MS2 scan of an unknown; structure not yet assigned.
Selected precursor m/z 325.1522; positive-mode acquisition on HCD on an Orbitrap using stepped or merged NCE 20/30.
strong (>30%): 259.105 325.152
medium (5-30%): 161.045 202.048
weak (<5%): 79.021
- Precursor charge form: [M+Na]+
- Suggest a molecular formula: C17H22N2O3
- Elucidated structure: COc1cn(CC(=O)NCC2CC3C=CC2C3)c(C)cc1=O
